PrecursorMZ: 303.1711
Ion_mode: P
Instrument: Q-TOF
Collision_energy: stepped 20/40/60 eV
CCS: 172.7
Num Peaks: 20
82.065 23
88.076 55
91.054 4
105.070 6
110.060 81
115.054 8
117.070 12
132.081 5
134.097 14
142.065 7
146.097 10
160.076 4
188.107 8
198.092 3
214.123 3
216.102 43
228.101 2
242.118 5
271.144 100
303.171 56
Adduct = [M+H]+
Formula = C17H22N2O3
Smiles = COCCN1CC(C(=O)N2CCc3ccccc3C2)CC1=O
Name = 1-(2-methoxyethyl)-4-(1,2,3,4-tetrahydroisoquinoline-2-carbonyl)pyrrolidin-2-one
